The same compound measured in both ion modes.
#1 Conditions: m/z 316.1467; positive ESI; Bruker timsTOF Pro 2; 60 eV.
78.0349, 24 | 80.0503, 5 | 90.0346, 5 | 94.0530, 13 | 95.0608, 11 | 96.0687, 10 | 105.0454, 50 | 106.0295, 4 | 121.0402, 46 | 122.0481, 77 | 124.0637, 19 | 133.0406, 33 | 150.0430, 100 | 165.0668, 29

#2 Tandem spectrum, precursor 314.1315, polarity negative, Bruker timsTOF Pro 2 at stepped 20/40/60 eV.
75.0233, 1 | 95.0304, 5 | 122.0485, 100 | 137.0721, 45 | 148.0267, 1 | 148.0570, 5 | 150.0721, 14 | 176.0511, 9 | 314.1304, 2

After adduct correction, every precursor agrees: 315.1394 from 316.1467 as [M+H]+; 315.1388 from 314.1315 as [M-H]-.
1. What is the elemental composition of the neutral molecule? C17H18FN3O2
2. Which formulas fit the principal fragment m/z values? from the [M+H]+ precursor, 165.0668 C8H9N2O2+; 150.0430 C7H6N2O2+; 96.0687 C5H8N2+; 95.0608 C5H7N2+; 94.0530 C5H6N2+
3. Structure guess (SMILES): c1cc(NC(=O)NC2CC2c2cccc(F)c2)c(C)nc1OC
